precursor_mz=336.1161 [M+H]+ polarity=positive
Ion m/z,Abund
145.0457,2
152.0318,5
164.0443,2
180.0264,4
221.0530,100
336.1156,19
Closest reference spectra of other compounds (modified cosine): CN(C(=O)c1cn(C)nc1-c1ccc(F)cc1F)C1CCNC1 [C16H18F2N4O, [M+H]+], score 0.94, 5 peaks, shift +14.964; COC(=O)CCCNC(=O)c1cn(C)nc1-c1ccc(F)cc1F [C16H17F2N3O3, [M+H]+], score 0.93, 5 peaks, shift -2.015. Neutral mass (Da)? 335.1081. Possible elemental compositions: C18H19ClFNO2 (0.0 ppm), C16H15F2N3O3 (+2.0 ppm), C12H19F5NO2P (+4.4 ppm), C10H16F2N7O2P (+5.1 ppm), C16H15F6N (-6.1 ppm); 68 CHNOPSFCl formulas within 10 ppm. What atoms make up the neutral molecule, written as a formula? C16H15F2N3O3. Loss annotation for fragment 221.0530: C5H9NO2. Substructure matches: carboxylic acid; amide; benzene ring; pyrrolidine; pyrazole; aryl fluoride. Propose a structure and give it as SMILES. Cn1cc(C(=O)N2CCC(C(=O)O)C2)c(-c2ccc(F)cc2F)n1. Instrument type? Bruker timsTOF Pro 2. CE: stepped 20/40/60 eV. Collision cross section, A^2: 173.2.
